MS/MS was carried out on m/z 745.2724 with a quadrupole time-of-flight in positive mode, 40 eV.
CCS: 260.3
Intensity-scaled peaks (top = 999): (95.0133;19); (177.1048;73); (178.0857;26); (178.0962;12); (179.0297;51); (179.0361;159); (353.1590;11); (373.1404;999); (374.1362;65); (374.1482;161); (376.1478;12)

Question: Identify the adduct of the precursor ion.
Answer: [2M+H]+
Question: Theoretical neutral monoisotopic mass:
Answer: 372.1321
Question: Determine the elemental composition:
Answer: C19H20N2O6
Question: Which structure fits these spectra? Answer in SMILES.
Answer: O=C(O)COc1cccc(C(=O)NC2CCN(C(=O)c3ccoc3)CC2)c1
Question: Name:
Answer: 2-(3-{[1-(furan-3-carbonyl)piperidin-4-yl]carbamoyl}phenoxy)acetic acid
